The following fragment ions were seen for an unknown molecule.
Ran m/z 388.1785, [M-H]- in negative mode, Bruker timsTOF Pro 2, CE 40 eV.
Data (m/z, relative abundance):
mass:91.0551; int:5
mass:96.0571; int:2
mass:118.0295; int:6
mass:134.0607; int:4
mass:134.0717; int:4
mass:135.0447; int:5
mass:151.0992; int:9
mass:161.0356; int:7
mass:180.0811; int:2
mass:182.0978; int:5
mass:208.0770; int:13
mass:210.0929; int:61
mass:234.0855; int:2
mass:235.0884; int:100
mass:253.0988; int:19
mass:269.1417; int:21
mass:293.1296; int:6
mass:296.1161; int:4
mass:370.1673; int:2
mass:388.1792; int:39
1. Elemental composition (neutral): C22H23N5O2
2. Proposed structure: Cc1cccc(C(=O)Nc2ccccc2C(=O)NC2CCc3nc(C)nn3C2)c1
3. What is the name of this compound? N-{2-methyl-5H,6H,7H,8H-[1,2,4]triazolo[1,5-a]pyridin-6-yl}-2-(3-methylbenzamido)benzamide
